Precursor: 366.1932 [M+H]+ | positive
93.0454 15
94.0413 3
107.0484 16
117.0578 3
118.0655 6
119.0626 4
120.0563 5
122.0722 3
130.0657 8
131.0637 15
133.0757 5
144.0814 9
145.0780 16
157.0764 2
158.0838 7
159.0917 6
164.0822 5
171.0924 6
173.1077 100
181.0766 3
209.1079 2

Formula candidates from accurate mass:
C20H23N5O2 (+2.0 ppm), C18H28N3O3P (-2.5 ppm), C12H24F5N5O2 (+2.5 ppm), C15H21F2N9 (-7.9 ppm), C25H23N3 (-9.0 ppm); 41 CHNOPSFCl formulas within 10 ppm
What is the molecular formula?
C20H23N5O2
What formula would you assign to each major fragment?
173.1077 C11H13N2+; 145.0780 C9H9N2+; 144.0814 C10H10N+
Mass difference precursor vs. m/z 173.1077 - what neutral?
C9H11N3O2
Does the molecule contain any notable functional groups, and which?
amide, aniline nitrogen, benzene ring, morpholine, pyrimidine
Proposed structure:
C1COCCN1c1nccc(C(=O)N2CCN(C3CC3)c3ccccc32)n1
MS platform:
Bruker timsTOF Pro 2
Collision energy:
60 eV
Collision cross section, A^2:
186.4
